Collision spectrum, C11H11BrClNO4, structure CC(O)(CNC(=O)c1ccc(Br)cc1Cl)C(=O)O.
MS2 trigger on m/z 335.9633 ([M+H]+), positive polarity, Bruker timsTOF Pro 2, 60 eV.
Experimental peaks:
188.9103 100
216.9167 30
109.9924 21
108.9842 13
216.9068 13
216.9012 12
75.0234 5
Collision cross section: 161.9
